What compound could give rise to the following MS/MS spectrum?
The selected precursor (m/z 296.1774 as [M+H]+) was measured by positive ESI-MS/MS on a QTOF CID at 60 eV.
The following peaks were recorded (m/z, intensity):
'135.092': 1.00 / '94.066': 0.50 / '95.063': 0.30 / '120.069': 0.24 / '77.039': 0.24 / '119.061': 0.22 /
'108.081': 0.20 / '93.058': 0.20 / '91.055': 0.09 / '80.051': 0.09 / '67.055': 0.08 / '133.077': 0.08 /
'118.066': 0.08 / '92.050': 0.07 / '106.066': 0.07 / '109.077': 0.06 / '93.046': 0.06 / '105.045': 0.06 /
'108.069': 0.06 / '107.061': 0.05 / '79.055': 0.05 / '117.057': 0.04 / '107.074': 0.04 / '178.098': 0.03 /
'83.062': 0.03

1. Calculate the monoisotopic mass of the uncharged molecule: 295.1696
2. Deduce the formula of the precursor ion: C15H23FN3O2+
3. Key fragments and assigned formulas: 135.092 C8H11N2+; 120.069 C7H8N2+; 94.066 C6H8N+
4. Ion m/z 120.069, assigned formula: C7H8N2+
5. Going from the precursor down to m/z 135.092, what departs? C7H12FNO2
6. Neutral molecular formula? C15H22FN3O2
7. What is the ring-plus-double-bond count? 6
8. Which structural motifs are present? amide, pyrazole
9. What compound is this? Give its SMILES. Cn1cc2c(n1)CCCC2NC(=O)C1(CF)CCOCC1
